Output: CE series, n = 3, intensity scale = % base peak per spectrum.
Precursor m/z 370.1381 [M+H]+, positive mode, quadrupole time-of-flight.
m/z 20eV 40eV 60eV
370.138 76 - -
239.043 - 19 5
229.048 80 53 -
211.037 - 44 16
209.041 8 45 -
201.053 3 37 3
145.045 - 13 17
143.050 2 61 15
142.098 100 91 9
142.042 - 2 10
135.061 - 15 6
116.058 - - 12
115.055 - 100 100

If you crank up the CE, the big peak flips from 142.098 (C6H12N3O+) to 115.055 (C9H7+).
Main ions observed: 229.048 C11H8F3O2+, 211.037 C11H6F3O+, 209.041 C11H7F2O2+, 201.053 C10H8F3O+, 143.050 C10H7O+, 142.098 C6H12N3O+, 115.055 C9H7+
Top-ranked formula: C17H18F3N3O3
Top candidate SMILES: O=C(C1CC1c1ccc(OC(F)(F)F)cc1)N1CCN2C(=O)NCC2C1
